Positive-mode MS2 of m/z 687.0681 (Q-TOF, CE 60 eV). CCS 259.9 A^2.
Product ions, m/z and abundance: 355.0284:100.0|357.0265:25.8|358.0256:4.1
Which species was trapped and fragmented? [2M+Na]+. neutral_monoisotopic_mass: 332.0386. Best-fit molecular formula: C16H13ClN2O2S.
